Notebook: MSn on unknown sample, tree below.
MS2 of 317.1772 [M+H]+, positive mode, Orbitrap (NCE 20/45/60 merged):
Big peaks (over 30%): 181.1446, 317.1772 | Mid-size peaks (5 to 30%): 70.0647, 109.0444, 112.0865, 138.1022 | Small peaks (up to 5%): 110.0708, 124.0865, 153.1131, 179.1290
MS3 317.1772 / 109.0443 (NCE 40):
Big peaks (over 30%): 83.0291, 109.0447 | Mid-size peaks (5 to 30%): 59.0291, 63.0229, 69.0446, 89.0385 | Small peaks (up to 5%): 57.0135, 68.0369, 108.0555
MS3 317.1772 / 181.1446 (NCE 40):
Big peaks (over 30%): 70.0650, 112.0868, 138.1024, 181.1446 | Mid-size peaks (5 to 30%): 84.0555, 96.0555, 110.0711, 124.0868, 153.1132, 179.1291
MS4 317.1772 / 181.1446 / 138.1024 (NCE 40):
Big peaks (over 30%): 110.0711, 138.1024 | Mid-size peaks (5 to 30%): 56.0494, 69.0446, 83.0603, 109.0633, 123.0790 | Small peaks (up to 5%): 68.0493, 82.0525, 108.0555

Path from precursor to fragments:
C17H22FN4O+, minus C10H16N4O gives C7H6F+
C17H22FN4O+, minus C8H5FO gives C9H17N4+, minus C2H5N gives C7H12N3+
1. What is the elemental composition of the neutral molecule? C17H21FN4O
2. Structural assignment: CCn1ccnc1N1CCN(C(=O)Cc2ccc(F)cc2)CC1
